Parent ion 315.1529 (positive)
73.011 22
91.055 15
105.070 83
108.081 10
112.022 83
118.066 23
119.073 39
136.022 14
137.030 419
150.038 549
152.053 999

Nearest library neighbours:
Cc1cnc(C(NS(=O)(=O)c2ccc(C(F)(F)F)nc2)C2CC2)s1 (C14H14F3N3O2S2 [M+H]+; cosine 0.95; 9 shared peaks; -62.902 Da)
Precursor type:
[M+H]+
Neutral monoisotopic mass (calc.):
314.1453
Formula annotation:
C18H22N2OS
Which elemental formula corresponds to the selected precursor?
C18H23N2OS+
Structure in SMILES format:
Cc1cnc(C(NC(=O)CC(C)c2ccccc2)C2CC2)s1
Instrument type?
Bruker timsTOF Pro 2
Which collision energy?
40 eV
CCS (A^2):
172.0
